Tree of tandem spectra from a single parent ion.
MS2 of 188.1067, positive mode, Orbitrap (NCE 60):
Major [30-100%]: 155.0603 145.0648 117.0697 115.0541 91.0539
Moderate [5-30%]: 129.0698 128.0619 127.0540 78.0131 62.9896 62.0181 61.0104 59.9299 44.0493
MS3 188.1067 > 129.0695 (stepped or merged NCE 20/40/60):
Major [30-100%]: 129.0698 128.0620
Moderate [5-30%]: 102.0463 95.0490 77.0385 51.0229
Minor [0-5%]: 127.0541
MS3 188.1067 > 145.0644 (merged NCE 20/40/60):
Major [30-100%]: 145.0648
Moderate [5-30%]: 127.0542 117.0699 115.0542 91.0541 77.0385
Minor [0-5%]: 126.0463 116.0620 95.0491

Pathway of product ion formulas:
C12H14NO+ -(C2H5NO)-> C10H9+
C12H14NO+ -(C2H5N)-> C10H9O+
1. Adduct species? [M+H-H2O]+
2. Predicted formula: C12H15NO2
3. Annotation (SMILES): c1cccc(C2CN(C)CC2C(=O)O)c1
